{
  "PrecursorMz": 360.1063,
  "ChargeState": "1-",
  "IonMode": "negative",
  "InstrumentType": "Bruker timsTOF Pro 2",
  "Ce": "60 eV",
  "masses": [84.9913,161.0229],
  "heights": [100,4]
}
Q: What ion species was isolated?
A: [M-H]-
Q: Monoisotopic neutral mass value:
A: 361.1137
Q: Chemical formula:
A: C16H18F3NO5
Q: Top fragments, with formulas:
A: 161.0229 C7H4F3O-, 84.9913 CF3O-
Q: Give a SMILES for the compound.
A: O=C(O)CCN(C(=O)c1ccc(OC(F)(F)F)cc1)C1CCOCC1
